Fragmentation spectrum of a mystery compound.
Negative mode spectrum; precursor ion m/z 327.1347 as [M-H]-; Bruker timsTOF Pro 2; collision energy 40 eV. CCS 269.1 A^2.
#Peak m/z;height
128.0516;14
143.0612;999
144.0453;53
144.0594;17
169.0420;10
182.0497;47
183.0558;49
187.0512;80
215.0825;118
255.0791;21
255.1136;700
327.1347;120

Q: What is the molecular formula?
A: C18H20N2O4
Q: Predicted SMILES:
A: C1(COCC(=O)Nc2cc(C(=O)OCC)nc3ccccc23)CC1
